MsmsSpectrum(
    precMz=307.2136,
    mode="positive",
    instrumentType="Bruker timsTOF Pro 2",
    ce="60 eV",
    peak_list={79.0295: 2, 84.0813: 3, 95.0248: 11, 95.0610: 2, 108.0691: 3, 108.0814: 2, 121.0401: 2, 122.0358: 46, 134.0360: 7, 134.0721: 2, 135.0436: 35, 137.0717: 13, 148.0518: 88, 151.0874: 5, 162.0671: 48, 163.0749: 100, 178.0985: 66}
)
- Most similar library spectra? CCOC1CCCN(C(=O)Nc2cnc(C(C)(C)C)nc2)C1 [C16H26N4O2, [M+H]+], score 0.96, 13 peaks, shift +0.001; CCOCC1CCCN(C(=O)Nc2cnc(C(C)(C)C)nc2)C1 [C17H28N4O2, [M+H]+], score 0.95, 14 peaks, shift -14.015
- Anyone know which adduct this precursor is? [M+H]+
- Which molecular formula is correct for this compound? C16H26N4O2
- SMILES: CCOCC1CCN(C(=O)Nc2cnc(C(C)(C)C)nc2)C1
